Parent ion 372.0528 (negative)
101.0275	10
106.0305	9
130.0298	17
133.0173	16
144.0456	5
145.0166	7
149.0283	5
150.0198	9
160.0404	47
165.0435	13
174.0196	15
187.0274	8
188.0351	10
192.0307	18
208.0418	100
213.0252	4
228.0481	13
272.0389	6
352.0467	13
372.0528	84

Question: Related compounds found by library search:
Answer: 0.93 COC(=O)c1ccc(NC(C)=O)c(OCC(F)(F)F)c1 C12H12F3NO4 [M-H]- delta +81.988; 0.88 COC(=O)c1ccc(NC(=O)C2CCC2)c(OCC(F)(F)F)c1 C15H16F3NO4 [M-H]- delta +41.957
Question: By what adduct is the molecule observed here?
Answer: [M-H]-
Question: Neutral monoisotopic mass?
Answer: 373.0596
Question: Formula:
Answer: C16H14F3NO4S
Question: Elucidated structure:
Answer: O=C(OC)c1ccc(NC(=O)Cc2ccsc2)c(OCC(F)(F)F)c1
Question: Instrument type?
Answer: Bruker timsTOF Pro 2
Question: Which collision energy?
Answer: stepped 20/40/60 eV
Question: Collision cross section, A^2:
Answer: 183.3
